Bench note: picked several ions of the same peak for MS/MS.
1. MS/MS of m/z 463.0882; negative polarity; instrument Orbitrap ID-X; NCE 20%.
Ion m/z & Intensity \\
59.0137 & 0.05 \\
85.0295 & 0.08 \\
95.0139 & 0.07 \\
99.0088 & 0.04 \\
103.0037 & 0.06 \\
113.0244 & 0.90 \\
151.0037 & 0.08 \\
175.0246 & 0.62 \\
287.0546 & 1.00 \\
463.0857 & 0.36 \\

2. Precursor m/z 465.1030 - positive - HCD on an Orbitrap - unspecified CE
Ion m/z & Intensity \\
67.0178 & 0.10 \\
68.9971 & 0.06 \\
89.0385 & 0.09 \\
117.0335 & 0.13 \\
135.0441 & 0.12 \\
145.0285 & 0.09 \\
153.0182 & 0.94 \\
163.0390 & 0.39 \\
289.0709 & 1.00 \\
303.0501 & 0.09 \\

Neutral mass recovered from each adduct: 464.0955 from 463.0882 as [M-H]-, 464.0957 from 465.1030 as [M+H]+.
Best-fit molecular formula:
C21H20O12
Annotated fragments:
from the [M+H]+ precursor, 289.0709 C15H13O6+, 163.0390 C9H7O3+, 153.0182 C7H5O4+, 135.0441 C8H7O2+, 117.0335 C8H5O+
Elucidated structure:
O=C1CC(c2ccc(O)c(O)c2)Oc2cc(OC3OC(C(=O)O)C(O)C(O)C3O)cc(O)c21
Identified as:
Eriodictyol 7-O-glucuronide
Where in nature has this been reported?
Chrysanthemum x morifolium, Chrysanthemum indicum
